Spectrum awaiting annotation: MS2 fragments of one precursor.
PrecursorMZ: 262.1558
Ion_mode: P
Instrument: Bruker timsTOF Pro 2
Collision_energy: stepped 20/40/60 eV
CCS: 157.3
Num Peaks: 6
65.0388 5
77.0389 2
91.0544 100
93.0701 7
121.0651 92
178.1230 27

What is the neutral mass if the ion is [M+H]+? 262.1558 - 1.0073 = 261.1485 Da.
Formula: C14H19N3O2, +3.1 ppm, RDBE 7 (one of 9 candidates at 10 ppm).
Subformula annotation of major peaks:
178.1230 C11H16NO+, loss of C3H4N2O
121.0651 C8H9O+, loss of C6H11N3O
93.0701 C7H9+, loss of C7H11N3O2
91.0544 C7H7+, loss of C7H13N3O2; benzyl/tropylium
65.0388 C5H5+, loss of C9H15N3O2
Substructures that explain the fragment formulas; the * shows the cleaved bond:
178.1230 *C(C)N(C)Cc1ccccc1OC
121.0651 *Cc1ccccc1OC
93.0701 *Cc1ccccc1*
91.0544 *Cc1ccccc1*
Structure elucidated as COc1ccccc1CN(C)C(C)c1nc(C)no1; its formula is C14H19N3O2.
